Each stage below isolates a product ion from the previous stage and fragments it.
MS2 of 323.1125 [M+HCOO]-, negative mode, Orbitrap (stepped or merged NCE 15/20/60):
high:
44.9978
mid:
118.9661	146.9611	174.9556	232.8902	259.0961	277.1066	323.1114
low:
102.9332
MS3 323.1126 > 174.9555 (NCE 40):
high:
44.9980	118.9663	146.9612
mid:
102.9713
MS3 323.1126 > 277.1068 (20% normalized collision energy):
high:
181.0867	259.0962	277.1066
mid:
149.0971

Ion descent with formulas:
C16H19O7- -(CH2O2)-> C15H17O5-
- Formula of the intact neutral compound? C15H18O5
- What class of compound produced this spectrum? Benzopyrans
- Write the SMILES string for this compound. CC1=C2C(O)C(=O)OC(c3ccoc3)C2(C)CCC1O
- Assigned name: dictamdiol A
